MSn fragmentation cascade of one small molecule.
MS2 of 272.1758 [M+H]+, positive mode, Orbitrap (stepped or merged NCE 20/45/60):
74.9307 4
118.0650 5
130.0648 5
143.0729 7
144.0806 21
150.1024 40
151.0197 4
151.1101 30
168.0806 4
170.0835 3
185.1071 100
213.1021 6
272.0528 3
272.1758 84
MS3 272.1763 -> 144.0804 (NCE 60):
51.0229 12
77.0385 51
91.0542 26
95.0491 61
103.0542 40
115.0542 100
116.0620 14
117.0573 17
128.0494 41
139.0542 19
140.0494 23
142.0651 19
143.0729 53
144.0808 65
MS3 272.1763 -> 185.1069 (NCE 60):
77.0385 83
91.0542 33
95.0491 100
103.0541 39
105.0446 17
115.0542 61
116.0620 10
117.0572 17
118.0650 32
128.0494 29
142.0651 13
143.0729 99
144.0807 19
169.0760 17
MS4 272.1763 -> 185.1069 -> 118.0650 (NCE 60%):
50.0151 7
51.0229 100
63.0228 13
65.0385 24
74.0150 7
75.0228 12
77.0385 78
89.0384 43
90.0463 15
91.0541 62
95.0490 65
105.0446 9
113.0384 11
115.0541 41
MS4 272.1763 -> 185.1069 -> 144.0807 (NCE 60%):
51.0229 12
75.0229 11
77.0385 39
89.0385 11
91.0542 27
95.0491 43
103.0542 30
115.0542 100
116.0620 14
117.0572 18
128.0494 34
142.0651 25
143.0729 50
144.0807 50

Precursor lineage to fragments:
C16H22N3O+ -(C4H9NO)-> C12H13N2+ -(C2H3N)-> C10H10N+
Proposed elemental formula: C16H21N3O. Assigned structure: Cc1nn(-c2ccccc2)c(C)c1CC(=O)NC(C)C.
